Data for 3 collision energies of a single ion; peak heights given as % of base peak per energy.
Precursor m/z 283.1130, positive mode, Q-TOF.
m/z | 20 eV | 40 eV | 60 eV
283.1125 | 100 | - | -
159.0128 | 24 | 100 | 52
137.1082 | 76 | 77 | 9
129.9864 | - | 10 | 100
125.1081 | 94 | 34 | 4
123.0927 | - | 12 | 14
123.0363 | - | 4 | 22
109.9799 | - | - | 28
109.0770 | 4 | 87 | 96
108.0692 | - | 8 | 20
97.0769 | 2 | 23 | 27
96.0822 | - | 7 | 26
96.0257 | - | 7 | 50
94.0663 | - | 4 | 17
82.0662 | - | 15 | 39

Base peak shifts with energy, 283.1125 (C13H17ClFN4+) first, then 129.9864 (C5H2ClFN+) at the top of the ramp.
Adduct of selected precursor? [M+H]+
List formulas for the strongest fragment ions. 159.0128 C6H5ClFN2+; 137.1082 C8H13N2+; 129.9864 C5H2ClFN+; 125.1081 C7H13N2+; 123.0927 C7H11N2+; 109.9799 C5HClN+; 109.0770 C6H9N2+; 108.0692 C6H8N2+
Which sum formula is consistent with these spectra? C13H16ClFN4
Annotation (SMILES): CCn1nc(C)c(CNc2ncc(F)cc2Cl)c1C
